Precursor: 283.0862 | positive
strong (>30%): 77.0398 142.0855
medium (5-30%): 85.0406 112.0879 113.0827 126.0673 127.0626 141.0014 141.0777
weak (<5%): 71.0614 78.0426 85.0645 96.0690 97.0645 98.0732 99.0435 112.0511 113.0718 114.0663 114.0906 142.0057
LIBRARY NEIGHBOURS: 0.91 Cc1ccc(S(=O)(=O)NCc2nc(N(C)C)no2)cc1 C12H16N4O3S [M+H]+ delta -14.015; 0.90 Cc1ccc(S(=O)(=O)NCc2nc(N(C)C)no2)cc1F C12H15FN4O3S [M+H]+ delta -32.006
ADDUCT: [M+H]+
CANDIDATE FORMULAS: C11H14N4O3S (+0.9 ppm), C9H19N2O4PS (-4.9 ppm), C11H17ClF2N2S (+7.2 ppm), C17H15O2P (-7.2 ppm); 36 CHNOPSFCl formulas within 10 ppm
FORMULA: C11H14N4O3S
GROUPS: sulfonamide; benzene ring
SMILES: CN(C)c1noc(CNS(=O)(=O)c2ccccc2)n1
NAME: N-{[3-(dimethylamino)-1,2,4-oxadiazol-5-yl]methyl}benzenesulfonamide
INSTRUMENT: Bruker timsTOF Pro 2
COLLISION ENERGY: 40 eV
CCS: 160.8
